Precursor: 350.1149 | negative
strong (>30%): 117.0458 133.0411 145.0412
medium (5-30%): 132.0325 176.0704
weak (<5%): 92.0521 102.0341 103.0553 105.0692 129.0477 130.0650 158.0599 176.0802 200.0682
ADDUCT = [M-H]-
CANDIDATE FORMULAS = C19H17N3O4 (+0.8 ppm), C13H19F2N3O6 (-5.7 ppm), C11H18FN5O7 (+9.0 ppm); 78 CHNOPSFCl formulas within 10 ppm
FORMULA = C19H17N3O4
FRAGMENTS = 176.0704 C10H10NO2-; 158.0599 C10H8NO-; 145.0412 C8H5N2O-; 133.0411 C7H5N2O-; 117.0458 C7H5N2-
SMILES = c1cccc2c1[nH]c(=O)n2CC(=O)N1Cc2ccccc2CC1C(=O)O
INSTRUMENT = Bruker timsTOF Pro 2
COLLISION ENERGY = 60 eV
CCS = 183.8
